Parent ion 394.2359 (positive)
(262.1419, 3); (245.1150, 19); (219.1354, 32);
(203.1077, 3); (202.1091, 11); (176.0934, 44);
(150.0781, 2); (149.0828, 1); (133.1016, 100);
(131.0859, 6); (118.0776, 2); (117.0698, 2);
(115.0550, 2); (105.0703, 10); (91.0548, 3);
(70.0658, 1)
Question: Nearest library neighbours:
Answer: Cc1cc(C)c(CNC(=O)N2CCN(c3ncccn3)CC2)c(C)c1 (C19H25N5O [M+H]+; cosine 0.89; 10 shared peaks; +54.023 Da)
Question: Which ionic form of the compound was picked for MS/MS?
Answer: [M+H]+
Question: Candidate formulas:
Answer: C21H27N7O (+2.3 ppm), C10H29F2N9O5 (+6.7 ppm), C21H32FN3OS (+9.2 ppm); 43 CHNOPSFCl formulas within 10 ppm
Question: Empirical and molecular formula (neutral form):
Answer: C21H27N7O
Question: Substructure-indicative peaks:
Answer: 91.0548 = benzyl/tropylium
Question: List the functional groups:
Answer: urea; benzene ring; piperazine; pyrazole; pyrimidine
Question: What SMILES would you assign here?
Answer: C1CN(c2ncnc3c2cnn3C)CCN1C(=O)NC(C)c1cc(C)cc(C)c1
Question: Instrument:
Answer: Bruker timsTOF Pro 2
Question: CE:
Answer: 40 eV
Question: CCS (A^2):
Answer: 184.9
